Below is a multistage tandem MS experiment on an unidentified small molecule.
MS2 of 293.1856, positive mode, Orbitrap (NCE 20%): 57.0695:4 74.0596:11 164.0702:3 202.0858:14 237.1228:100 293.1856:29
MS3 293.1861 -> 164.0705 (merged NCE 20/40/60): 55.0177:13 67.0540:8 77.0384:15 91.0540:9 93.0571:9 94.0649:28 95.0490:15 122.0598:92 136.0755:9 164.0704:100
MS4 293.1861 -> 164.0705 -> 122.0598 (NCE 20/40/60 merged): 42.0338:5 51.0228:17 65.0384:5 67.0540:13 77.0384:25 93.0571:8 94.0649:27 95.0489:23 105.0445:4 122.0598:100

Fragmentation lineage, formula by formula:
C16H25N2O3+ -(C7H15NO)-> C9H10NO2+ -(C2H2O)-> C7H8NO+
{"adduct": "[M+H]+", "formula": "C16H24N2O3", "name": "Carteolol", "smiles": "CC(C)(C)NCC(O)COc1cccc2c1CCC(=O)N2"}
